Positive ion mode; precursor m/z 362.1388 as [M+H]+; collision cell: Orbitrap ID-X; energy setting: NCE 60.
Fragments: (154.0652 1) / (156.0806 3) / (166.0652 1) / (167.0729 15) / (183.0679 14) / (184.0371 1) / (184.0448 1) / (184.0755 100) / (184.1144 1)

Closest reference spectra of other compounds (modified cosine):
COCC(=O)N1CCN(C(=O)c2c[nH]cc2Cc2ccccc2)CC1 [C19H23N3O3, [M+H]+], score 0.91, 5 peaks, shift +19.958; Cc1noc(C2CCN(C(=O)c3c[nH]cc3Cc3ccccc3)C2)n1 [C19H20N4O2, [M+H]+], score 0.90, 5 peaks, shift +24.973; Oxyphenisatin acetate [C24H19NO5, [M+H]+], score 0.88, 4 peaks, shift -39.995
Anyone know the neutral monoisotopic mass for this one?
361.1314
Elemental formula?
C22H19NO4
Any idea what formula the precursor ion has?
C22H20NO4+
Label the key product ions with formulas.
184.0755 C12H10NO+; 183.0679 C12H9NO+; 167.0729 C12H9N+
So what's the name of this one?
bisacodyl
Deduced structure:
CC(=O)Oc1ccc(C(c2ccc(OC(C)=O)cc2)c2ccccn2)cc1
